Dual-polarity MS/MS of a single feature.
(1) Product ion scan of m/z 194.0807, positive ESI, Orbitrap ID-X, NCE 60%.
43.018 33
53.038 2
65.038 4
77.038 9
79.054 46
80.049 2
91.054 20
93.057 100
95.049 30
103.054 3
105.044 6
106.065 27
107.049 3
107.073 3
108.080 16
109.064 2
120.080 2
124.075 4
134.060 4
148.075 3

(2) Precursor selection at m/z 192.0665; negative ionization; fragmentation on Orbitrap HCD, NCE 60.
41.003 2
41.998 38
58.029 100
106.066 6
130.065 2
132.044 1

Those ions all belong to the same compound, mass 193.0734 from 194.0807 as [M+H]+; 193.0738 from 192.0665 as [M-H]-.
Q: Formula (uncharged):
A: C10H11NO3
Q: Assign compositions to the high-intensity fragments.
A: from the [M-H]- precursor, 106.066 C7H8N-; 58.029 C2H4NO-; 41.998 CNO-
Q: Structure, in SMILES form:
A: c1cc(C)c(NC(C)=O)cc1C(=O)O
Q: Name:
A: 3-acetamido-4-methylbenzoic acid
